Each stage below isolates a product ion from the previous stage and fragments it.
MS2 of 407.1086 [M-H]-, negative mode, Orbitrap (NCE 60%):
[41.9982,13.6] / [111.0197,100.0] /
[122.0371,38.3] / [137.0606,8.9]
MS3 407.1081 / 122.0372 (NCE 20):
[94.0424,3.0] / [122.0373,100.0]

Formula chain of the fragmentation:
C18H19N2O9-, minus C11H13N2O7 gives C7H6O2-
Formula	C18H20N2O9
Class	Nucleosides, nucleotides, and analogues > Pyrimidine nucleosides
Name	Kipukasin H
Smiles	Cc1cc(O)cc(OC)c1C(=O)OC1C(O)C(CO)OC1n1ccc(=O)[nH]c1=O
Reported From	Aspergillus versicolor
